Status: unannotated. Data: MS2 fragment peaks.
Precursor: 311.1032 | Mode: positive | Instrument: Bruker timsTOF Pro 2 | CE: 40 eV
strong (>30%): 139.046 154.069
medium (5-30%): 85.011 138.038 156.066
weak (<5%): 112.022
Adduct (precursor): [M+H]+. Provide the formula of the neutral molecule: C15H16F2N2OS. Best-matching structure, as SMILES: CC(C)c1nc(C(C)NC(=O)c2cccc(F)c2F)cs1.
